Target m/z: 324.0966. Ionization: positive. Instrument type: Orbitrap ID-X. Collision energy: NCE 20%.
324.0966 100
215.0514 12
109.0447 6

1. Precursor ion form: [M+H]+
2. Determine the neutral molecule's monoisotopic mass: 323.0892
3. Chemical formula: C18H14FN3S
4. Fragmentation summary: 215.0514 C11H9N3S+, 109.0447 C7H6F+
5. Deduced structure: Cc1cc2nnc(SCc3ccccc3F)n2c2ccccc12
